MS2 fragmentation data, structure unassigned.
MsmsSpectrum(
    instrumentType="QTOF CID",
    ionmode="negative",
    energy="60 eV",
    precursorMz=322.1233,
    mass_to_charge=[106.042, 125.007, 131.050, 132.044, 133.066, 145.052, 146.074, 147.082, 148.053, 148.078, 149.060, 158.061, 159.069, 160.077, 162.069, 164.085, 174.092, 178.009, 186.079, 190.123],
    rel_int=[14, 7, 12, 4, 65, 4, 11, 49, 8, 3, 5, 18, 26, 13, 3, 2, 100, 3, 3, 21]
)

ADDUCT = [M-H]-
NEUTRAL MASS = 323.1304
PRECURSOR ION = C15H20N3O3S-
FRAGMENTS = 147.082 C10H11O-
FORMULA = C15H21N3O3S
RDBE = 7
GROUPS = methoxy, sulfonamide, benzene ring, pyrazole
SMILES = COc1cc(C(C)C)c(S(=O)(=O)Nc2cnn(C)c2)cc1C
